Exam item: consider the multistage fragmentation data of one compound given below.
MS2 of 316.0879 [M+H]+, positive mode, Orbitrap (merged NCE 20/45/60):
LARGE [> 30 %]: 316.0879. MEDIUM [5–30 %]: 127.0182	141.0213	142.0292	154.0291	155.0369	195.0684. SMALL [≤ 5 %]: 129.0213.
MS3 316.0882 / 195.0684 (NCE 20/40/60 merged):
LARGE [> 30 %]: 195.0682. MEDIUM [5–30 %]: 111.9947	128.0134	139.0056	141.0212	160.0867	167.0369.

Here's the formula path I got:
C13H19ClN3O2S+, minus C3H7NO2S gives C10H12ClN2+
FORMULA	C13H18ClN3O2S
SMILES	O=S(=O)(NC1CCCN(c2ccncc2Cl)C1)C1CC1
